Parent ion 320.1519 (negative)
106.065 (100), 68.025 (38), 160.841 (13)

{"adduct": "[M-H]-", "candidate_formulas": "C10H21ClFN9 (-0.2 ppm), C18H19N5O (+0.7 ppm), C12H24ClF4N3 (-1.0 ppm), C10H20F5N5O (+1.2 ppm), C10H23N7O3S (+2.7 ppm); 13 CHNOPSFCl formulas within 5 ppm", "formula": "C18H19N5O", "smiles": "Cc1cccc(NC(=O)NC(Cn2nccn2)c2ccccc2)c1", "instrument": "Orbitrap ID-X", "collision_energy": "60% (normalized)"}
